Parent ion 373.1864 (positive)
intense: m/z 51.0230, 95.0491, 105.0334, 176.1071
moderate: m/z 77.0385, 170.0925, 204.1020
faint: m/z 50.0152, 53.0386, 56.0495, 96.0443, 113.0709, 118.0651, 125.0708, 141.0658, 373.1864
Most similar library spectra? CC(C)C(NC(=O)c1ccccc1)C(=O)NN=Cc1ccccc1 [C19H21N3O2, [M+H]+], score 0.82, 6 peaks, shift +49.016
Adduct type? [M+H]+
Candidate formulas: C16H28ClF3N2O2 (0.0 ppm), C19H24N4O4 (-1.7 ppm), C12H24N10O2S (-3.5 ppm); 36 CHNOPSFCl formulas within 5 ppm
Which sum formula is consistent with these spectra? C19H24N4O4
Assigned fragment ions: 204.1020 C12H14NO2+; 176.1071 C11H14NO+; 170.0925 C7H12N3O2+; 105.0334 C7H5O+; 95.0491 C6H7O+; 77.0385 C6H5+; 53.0386 C4H5+; 51.0230 C4H3+
In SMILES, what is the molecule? CC(C)C(NC(=O)c1ccccc1)C(=O)NCc1cc(=O)n(C)c(=O)n1C
Instrument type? Orbitrap ID-X, MSn scans merged into one pseudo-MS2
Energy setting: stepped or merged NCE 20/30/40/60
